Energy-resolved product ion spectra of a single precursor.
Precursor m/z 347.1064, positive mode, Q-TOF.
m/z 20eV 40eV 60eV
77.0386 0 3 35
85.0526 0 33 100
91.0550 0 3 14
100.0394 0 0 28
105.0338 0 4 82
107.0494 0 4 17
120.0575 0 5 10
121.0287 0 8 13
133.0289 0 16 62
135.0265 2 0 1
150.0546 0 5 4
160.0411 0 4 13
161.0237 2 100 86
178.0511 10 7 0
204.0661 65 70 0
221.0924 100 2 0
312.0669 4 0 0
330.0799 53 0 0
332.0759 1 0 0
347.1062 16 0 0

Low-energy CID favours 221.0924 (C11H13N2O3+), whereas high-energy CID favours 85.0526 (C4H7NO+).
ADDUCT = [M+H]+
FRAGMENTS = 330.0799 C17H16NO4S+, 221.0924 C11H13N2O3+, 204.0661 C11H10NO3+, 178.0511 C9H8NO3+, 161.0237 C9H5O3+, 133.0289 C8H5O2+, 121.0287 C7H5O2+, 107.0494 C7H7O+
FORMULA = C17H18N2O4S
SMILES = C(N)(=O)c1cccc(OCC(=O)NCCS(=O)c2ccccc2)c1
NAME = 3-({[2-(benzenesulfinyl)ethyl]carbamoyl}methoxy)benzamide
